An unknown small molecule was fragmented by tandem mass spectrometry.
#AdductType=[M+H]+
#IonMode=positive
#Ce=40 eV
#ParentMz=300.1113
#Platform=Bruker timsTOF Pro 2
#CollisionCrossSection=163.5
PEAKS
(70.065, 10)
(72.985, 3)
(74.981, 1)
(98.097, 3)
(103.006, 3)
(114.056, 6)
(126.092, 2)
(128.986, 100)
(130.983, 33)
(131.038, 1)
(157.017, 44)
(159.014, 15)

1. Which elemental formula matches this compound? C13H18ClN3O3
2. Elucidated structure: CCn1ncc(Cl)c1C(=O)N(CC(C)C(=O)O)C1CC1
